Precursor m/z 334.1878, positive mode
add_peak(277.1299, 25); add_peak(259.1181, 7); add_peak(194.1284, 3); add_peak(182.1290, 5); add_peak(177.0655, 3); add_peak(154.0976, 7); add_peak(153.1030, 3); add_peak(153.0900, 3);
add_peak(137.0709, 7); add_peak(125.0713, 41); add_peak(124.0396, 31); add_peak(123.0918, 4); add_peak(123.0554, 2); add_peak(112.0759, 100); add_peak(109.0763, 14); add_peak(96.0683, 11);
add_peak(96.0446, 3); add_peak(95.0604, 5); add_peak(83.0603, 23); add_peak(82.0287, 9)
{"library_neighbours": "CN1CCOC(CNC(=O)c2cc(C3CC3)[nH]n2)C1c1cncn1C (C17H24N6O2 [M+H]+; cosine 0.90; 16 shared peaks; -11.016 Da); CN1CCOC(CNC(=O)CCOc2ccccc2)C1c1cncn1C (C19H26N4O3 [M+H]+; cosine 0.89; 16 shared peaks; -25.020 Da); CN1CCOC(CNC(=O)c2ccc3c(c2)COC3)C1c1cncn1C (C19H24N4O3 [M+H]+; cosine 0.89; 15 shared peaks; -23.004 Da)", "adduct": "[M+H]+", "formula": "C16H23N5O3", "precursor_ion": "C16H24N5O3+", "fragments": "277.1299 C13H17N4O3+, 125.0713 C6H9N2O+, 124.0396 C6H6NO2+, 112.0759 C6H10NO+, 83.0603 C4H7N2+", "smiles": "Cc1noc(C)c1C(=O)NCC1OCCN(C)C1c1cncn1C", "instrument": "Bruker timsTOF Pro 2", "collision_energy": "40 eV", "ccs": "178.6"}
